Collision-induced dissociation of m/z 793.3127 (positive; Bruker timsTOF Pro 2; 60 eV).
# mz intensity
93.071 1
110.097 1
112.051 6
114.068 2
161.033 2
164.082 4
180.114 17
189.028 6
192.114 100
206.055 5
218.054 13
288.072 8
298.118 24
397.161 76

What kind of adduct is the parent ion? [2M+H]+
Determine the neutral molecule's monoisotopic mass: 396.1522
Deduce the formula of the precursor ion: C34H39F6N12O4+
Major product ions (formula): 180.114 C9H14N3O+; 164.082 C8H10N3O+; 112.051 C4H6N3O+
Calculated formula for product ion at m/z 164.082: C8H10N3O+
Based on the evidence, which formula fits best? C17H19F3N6O2
Index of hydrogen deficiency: 10
Please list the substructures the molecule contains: amide, pyrrolidine, pyrimidine, trifluoromethyl
SMILES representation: Cc1cc(C(F)(F)F)nc(C(=O)N2CCC(C3CC3)C2c2n[nH]c(=O)n2C)n1
